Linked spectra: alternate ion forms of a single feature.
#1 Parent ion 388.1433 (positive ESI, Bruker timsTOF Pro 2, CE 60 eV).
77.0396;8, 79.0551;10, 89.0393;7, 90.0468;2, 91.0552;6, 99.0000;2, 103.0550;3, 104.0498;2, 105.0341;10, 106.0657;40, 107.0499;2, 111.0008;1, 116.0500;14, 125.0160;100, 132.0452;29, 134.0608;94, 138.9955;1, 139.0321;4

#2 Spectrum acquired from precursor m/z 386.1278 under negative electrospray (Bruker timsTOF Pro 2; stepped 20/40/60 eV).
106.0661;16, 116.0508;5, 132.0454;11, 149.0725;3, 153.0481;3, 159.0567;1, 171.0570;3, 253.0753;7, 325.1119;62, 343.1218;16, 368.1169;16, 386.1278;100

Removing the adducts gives 387.1360 from 388.1433 as [M+H]+, 387.1351 from 386.1278 as [M-H]-.
Formula: C20H22ClN3O3
Fragments: from the [M-H]- precursor, 368.1169 C20H19ClN3O2-, 343.1218 C19H20ClN2O2-, 325.1119 C19H18ClN2O-, 132.0454 C8H6NO-, 106.0661 C7H8N-
Smiles: O=C(NCC(C)(C)c1cccc(Cl)c1)C(=O)Nc1ccccc1CC(N)=O
Name: N-[2-(carbamoylmethyl)phenyl]-N'-[2-(3-chlorophenyl)-2-methylpropyl]ethanediamide
